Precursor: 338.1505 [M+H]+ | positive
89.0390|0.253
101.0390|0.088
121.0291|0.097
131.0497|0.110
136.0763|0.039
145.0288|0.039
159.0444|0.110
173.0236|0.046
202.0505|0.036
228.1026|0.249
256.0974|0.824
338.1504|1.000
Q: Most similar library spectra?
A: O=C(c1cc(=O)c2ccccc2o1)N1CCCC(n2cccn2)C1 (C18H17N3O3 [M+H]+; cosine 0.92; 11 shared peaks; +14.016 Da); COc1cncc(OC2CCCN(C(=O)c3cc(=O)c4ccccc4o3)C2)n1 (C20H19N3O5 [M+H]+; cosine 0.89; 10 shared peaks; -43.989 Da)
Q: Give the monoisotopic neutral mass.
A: 337.1426
Q: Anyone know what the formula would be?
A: C19H19N3O3
Q: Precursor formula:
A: C19H20N3O3+
Q: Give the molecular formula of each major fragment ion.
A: 256.0974 C15H14NO3+, 228.1026 C14H14NO2+, 202.0505 C11H8NO3+, 173.0236 C10H5O3+, 145.0288 C9H5O2+, 131.0497 C9H7O+, 101.0390 C8H5+
Q: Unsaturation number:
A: 12
Q: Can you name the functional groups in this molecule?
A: amide, benzene ring, piperidine, pyrazole
Q: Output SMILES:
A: Cc1cnn(C2CCCN(C(=O)c3cc(=O)c4ccccc4o3)C2)c1
Q: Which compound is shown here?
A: 2-[3-(4-methyl-1H-pyrazol-1-yl)piperidine-1-carbonyl]-4H-chromen-4-one
Q: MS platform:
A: Bruker timsTOF Pro 2
Q: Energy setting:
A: 20/40/60 eV combined
Q: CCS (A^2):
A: 181.1
